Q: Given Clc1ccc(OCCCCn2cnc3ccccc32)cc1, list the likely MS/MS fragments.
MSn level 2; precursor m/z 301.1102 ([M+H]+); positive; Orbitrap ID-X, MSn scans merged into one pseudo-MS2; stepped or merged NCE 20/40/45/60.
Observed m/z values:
m (5–30 %): 55.0541	75.0228	113.0150	119.0602	173.1074	183.0570. s (> 30 %): 141.0100	301.1100.
